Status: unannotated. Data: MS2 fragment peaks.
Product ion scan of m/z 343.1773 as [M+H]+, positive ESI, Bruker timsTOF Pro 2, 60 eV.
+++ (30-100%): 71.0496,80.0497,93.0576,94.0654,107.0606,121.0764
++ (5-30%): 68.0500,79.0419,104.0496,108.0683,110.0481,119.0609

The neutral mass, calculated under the [M+H]+ assumption, is 343.1773 - 1.0073 = 342.1700 Da.
Candidates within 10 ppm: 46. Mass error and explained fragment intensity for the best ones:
C11H22N10OS +0.4 ppm, 100%
C15H23FN4O4 -0.9 ppm, 100%
C16H27N2O4P -2.4 ppm, 100%
C18H22N4O3 +2.4 ppm, 100%
Tie-break: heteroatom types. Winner C18H22N4O3 (+2.4 ppm, RDBE 10); runner-up C11H22N10OS needs more element kinds.
Breaking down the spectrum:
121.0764 C7H9N2+, loss of C11H14N2O3
107.0606 C6H7N2+, loss of C12H16N2O3
94.0654 C6H8N+, loss of C12H15N3O3
93.0576 C6H7N+, loss of C12H16N3O3
80.0497 C5H6N+, loss of C13H17N3O3
Product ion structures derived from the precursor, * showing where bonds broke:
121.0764 *CN(*)Cc1ccncc1
107.0606 *N(*)Cc1ccncc1
94.0654 *Cc1ccncc1
93.0576 *Cc1ccncc1
What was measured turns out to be O1CCCC1CN(Cc1ccncc1)C(=O)Nc1cccnc1OC, i.e. C18H22N4O3.
